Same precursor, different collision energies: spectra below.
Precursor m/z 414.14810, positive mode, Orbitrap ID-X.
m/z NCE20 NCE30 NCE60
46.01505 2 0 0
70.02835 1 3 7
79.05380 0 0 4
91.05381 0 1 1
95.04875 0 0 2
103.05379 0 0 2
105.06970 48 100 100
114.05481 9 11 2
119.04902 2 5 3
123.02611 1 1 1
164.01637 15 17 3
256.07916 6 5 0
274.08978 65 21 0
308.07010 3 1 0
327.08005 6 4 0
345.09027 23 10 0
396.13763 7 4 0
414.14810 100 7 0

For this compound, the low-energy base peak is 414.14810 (C21H24N3O4S+) and the high-energy base peak is 105.06970 (C8H9+).
1. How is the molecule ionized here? [M+H]+
2. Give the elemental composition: C21H23N3O4S
3. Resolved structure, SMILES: Cc1cccc(CN2N=C(C(=O)N3CCOCC3)S(=O)(=O)c3ccc(C)cc32)c1
